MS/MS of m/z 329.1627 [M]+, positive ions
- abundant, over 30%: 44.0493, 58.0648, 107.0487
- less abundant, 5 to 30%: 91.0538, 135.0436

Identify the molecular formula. C19H23NO4. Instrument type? Orbitrap ID-X. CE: 60% (normalized).
